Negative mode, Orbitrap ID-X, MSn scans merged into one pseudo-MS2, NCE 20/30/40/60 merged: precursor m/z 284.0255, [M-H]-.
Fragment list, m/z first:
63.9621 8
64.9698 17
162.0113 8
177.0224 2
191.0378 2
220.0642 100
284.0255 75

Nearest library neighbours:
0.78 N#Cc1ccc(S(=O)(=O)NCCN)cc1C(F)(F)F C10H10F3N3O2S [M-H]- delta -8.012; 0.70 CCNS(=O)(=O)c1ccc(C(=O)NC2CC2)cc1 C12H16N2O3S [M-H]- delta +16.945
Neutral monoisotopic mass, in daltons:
285.0339
Neutral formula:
C11H12ClN3O2S
Substructures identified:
primary amine; sulfonamide; benzene ring; pyridine; aryl chloride
Top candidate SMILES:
NCCNS(=O)(=O)c1ccc(Cl)c2ccncc12
